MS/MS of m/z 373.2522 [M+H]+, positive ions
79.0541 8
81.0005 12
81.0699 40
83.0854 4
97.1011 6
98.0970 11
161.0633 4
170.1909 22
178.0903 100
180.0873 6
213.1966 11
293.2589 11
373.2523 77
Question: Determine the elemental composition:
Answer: C19H36N2O3S
Question: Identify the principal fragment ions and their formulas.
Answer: 293.2589 C18H33N2O+; 178.0903 C7H16NO2S+; 170.1909 C11H24N+; 81.0699 C6H9+; 81.0005 CH5O2S+
Question: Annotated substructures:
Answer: sulfone; urea
Question: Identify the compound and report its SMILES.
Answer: CC1CC(CCNC(=O)NC2CCCC(S(C)(=O)=O)C2)CC(C)(C)C1
Question: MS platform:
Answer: Bruker timsTOF Pro 2
Question: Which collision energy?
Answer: 20/40/60 eV combined
Question: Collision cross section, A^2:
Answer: 194.9
